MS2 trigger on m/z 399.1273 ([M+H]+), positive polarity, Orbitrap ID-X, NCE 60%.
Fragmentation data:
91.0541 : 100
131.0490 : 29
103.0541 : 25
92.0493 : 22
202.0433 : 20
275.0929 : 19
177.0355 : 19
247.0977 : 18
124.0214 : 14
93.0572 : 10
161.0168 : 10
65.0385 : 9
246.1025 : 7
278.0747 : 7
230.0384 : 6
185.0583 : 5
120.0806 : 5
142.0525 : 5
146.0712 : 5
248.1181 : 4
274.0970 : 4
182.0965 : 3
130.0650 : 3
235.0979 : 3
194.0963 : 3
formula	C23H18N4OS
smiles	O=C1C(Cc2ccccc2)N=C2c3ccccc3N=C(SCc3ccncc3)N12
